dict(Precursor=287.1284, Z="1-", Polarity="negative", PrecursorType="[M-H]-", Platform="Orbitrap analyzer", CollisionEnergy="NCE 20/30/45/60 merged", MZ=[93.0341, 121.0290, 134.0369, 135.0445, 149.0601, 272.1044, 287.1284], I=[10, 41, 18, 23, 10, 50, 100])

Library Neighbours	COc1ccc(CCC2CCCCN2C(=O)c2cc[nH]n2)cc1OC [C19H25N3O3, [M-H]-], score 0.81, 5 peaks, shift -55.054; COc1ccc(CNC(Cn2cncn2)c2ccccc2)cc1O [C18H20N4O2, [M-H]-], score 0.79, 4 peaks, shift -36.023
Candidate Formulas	C15H22F2OS (-0.9 ppm), C17H20O4 (-1.7 ppm), C11H21N4O3P (+1.9 ppm); 15 CHNOPSFCl formulas within 5 ppm
Formula	C17H20O4
Precursor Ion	C17H19O4-
Smiles	COc1ccc(CCC(O)c2cccc(O)c2)cc1OC
Name	(R)-3-(3-(3,4-DIMETHOXYPHENYL)-1-HYDROXYPROPYL)PHENOL
